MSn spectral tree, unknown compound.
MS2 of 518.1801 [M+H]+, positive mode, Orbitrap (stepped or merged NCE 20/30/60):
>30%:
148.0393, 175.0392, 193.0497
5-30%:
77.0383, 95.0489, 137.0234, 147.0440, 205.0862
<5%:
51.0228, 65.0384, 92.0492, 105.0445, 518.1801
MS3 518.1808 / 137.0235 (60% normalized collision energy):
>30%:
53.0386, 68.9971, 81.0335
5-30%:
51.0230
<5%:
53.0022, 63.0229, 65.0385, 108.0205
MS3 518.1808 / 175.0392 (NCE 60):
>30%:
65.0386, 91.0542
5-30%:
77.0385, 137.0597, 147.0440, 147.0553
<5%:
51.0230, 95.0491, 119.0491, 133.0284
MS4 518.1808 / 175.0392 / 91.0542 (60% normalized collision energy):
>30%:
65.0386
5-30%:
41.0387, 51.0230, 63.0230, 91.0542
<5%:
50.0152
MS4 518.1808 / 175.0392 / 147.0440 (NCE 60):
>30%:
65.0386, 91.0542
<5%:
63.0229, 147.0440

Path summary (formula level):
C29H28NO8+, minus C22H23NO5 gives C7H5O3+
C29H28NO8+, minus C19H21NO5 gives C10H7O3+, minus C3O3 gives C7H7+
C29H28NO8+, minus C19H21NO5 gives C10H7O3+, minus CO gives C9H7O2+
Identify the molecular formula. C29H27NO8. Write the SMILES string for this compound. O=C(O)CCc1cc(C(=O)c2ccc(OC3CCCC3)cc2O)ccc1OCc1ccc2c(=O)[nH]oc2c1.
